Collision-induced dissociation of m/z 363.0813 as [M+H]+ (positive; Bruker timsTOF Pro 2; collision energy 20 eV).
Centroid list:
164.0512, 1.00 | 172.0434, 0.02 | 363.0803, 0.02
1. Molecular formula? C17H15FN2O4S
2. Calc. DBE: 11
3. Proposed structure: CS(=O)(=O)c1ccccc1NC(=O)C1CC(=O)Nc2cc(F)ccc21
